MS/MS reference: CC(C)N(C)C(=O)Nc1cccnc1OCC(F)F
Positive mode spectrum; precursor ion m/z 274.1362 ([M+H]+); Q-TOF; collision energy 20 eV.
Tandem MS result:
# LARGE (above 30% of base peak)
100.076 / 175.068 / 274.137
# MEDIUM (5-30%)
74.097 / 201.048 / 232.090
CCS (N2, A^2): 156.3
